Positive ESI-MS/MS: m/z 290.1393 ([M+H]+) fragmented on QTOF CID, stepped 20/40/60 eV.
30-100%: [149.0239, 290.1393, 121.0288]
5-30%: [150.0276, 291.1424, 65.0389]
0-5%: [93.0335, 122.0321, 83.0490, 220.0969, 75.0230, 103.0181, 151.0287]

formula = C16H19NO4
smiles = O=C(O)c1cccc(C(=O)N(CC2CCOC2)C2CC2)c1
name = 3-{cyclopropyl[(oxolan-3-yl)methyl]carbamoyl}benzoic acid
